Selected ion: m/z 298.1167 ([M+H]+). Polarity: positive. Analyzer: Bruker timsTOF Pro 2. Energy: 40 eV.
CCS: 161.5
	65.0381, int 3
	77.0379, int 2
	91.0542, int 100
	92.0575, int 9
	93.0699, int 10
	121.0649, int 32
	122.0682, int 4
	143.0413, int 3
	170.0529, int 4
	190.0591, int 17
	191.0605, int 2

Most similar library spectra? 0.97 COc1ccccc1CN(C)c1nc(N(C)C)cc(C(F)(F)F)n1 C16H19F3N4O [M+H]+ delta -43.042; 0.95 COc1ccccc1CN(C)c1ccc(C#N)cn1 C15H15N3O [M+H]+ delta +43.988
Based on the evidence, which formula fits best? C14H14F3N3O
Q: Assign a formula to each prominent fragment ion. 190.0591 C7H7F3N3+, 121.0649 C8H9O+, 91.0542 C7H7+
From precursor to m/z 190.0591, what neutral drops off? C7H8O
Signature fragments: 91.0542 = benzyl/tropylium, 77.0379 = phenyl
What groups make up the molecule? methoxy, benzene ring, pyrimidine, trifluoromethyl
Which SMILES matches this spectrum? COc1ccccc1CNc1nc(C)cc(C(F)(F)F)n1
